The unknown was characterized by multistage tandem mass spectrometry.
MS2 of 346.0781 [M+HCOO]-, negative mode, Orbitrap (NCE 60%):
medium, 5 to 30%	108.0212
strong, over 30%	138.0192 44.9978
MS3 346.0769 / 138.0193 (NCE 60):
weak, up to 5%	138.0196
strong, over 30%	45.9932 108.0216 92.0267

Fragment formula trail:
C13H16NO10-, minus C7H12O7 gives C6H4NO3-
1. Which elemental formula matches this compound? C12H15NO8
2. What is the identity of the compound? p-Nitrophenyl-alpha-galactopyranoside
3. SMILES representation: O=[N+]([O-])c1ccc(OC2OC(CO)C(O)C(O)C2O)cc1
